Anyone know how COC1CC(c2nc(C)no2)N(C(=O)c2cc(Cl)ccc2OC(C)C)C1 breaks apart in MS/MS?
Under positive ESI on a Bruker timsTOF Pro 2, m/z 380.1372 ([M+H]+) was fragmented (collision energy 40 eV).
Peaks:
**intense, > 30 %** 154.990
**moderate, 5–30 %** 100.076, 126.995, 179.027
**faint, ≤ 5 %** 99.000, 197.037
